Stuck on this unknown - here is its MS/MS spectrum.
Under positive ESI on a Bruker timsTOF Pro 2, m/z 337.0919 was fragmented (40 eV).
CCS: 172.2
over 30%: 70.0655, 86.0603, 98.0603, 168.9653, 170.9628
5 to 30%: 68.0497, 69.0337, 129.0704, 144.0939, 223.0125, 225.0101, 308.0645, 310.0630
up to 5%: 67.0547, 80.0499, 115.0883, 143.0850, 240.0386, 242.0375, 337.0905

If [M+H]+ is correct, the neutral compound is 337.0919 - 1.0073 = 336.0846 Da.
The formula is C16H21BrN2O (+2.7 ppm, RDBE 7).
Key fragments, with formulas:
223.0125 C11H12Br+, loss of C5H10N2O
168.9653 C7H6Br+, loss of C9H16N2O
144.0939 C11H12+, loss of C5H10BrN2O
129.0704 C10H9+, loss of C6H13BrN2O
98.0603 C5H8NO+, loss of C11H14BrN
86.0603 C4H8NO+, loss of C12H14BrN
70.0655 C4H8N+, loss of C12H14BrNO; pyrrolinium (proline/pyrrolidine immonium)
69.0337 C4H5O+, loss of C12H17BrN2
68.0497 C4H6N+, loss of C12H16BrNO
Record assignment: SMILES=O=C(NCC1(c2ccc(Br)cc2)CCC1)C1CCNC1; formula=C16H21BrN2O
